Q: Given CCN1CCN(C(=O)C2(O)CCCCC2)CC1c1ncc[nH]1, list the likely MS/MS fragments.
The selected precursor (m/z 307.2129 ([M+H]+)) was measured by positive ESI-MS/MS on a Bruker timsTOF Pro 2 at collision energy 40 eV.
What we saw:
[
69.0450,4 C3H5N2+
79.0547,3 C6H7+
81.0703,15 C6H9+
84.0684,5 C4H8N2+
84.0810,12 C5H10N+
99.0809,18 C6H11O+
109.0653,27 C7H9O+
111.0920,16 C6H11N2+
112.0998,14 C6H12N2+
113.1078,100 C6H13N2+
164.1074,4 C10H14NO+
176.1072,3 C11H14NO+
192.1265,3 C11H16N2O+
193.1706,11 C12H21N2+
221.1653,24 C13H21N2O+
239.1760,15 C13H23N2O2+
]
